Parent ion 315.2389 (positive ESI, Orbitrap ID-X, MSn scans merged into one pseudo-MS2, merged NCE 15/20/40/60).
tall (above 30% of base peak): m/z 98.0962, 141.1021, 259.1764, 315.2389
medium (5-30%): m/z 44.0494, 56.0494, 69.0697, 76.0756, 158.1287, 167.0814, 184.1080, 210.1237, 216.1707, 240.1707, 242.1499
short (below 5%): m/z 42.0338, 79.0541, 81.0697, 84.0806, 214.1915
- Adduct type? [M+H]+
- Determine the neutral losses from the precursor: C4H8 (butene) to 259.1764
- Give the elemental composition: C15H30N4O3
- Which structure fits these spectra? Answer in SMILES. CC(C)(C)NC(=O)N1CCC(CNC(=O)NCCOC)CC1
